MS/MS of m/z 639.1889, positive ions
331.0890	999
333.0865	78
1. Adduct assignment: [2M+Na]+
2. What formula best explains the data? C15H17FN2O2S
3. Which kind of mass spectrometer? Bruker timsTOF Pro 2
4. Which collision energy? 20/40/60 eV combined
5. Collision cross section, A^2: 238.3
